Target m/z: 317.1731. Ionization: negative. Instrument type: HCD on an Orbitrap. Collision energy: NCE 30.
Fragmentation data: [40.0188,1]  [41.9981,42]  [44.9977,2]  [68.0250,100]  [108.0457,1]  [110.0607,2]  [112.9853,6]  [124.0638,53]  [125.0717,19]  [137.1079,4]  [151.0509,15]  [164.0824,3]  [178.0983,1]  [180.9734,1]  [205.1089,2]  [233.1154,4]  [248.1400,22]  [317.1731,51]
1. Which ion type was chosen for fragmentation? [M-H]-
2. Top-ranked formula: C15H22N6O2
3. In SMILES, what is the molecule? CC(C)c1cc(NC(=O)N2CCC(Cn3ccnn3)CC2)no1
